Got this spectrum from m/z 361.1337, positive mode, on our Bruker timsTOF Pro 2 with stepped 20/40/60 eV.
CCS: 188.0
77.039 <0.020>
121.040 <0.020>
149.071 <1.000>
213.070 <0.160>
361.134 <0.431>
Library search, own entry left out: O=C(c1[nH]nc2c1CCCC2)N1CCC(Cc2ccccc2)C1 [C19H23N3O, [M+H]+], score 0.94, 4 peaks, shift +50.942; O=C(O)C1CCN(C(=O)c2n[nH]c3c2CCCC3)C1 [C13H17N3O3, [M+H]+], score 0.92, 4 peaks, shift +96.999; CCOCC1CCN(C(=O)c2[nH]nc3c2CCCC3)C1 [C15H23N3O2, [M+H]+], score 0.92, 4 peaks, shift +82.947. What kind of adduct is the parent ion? [M+H]+. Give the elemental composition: C17H20N4O3S. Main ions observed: 149.071 C8H9N2O+. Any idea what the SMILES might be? O=C(O)c1cnc(C2CCN(C(=O)c3n[nH]c4c3CCCC4)CC2)s1.
